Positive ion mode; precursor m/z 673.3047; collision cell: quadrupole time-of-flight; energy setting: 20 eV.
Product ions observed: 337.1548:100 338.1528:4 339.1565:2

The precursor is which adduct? [2M+H]+. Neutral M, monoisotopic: 336.1474. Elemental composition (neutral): C20H20N2O3. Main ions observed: 337.1548 C20H21N2O3+.
